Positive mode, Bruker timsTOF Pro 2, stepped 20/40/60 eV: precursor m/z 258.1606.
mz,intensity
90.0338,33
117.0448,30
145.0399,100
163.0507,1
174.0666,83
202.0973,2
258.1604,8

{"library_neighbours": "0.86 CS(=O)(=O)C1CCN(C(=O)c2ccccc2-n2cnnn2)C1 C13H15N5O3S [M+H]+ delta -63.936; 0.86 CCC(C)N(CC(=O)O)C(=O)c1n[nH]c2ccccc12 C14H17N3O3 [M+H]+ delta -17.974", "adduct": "[M+H]+", "candidate_formulas": "C15H19N3O (+2.0 ppm), C12H20FN3O2 (-2.5 ppm), C13H24NO2P (-4.4 ppm); 8 CHNOPSFCl formulas within 10 ppm", "formula": "C15H19N3O", "smiles": "CC1(C)CN(C(=O)c2nc3ccccc3[nH]2)C1(C)C"}
